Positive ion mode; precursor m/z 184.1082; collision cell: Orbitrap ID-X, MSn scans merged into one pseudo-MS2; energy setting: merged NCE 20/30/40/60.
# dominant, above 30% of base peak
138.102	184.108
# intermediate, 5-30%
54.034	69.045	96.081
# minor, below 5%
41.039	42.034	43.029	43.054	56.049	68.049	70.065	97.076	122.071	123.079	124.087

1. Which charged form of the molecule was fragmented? [M+H]+
2. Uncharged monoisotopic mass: 183.1008
3. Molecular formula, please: C8H13N3O2
4. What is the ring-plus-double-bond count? 4
5. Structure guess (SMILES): CC(C)c1nc(CC(=O)O)n(C)n1
